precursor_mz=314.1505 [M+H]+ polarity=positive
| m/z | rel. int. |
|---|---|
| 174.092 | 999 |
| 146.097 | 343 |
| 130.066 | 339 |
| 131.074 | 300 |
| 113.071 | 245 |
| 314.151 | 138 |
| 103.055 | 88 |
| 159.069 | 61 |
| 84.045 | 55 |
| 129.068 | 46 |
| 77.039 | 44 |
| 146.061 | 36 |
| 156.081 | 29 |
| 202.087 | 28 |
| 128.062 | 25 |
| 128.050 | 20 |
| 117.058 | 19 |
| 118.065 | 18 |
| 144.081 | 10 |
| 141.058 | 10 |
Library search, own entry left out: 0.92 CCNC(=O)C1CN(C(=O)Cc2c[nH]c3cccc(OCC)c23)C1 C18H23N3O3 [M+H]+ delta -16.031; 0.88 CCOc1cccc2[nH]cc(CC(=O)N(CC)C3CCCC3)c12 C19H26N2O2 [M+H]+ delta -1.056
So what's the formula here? C17H19N3O3
Best-matching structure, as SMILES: CCOc1cccc2[nH]cc(CC(=O)NCCc3ccon3)c12
MS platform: Bruker timsTOF Pro 2
Which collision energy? stepped 20/40/60 eV
Collision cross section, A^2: 172.7
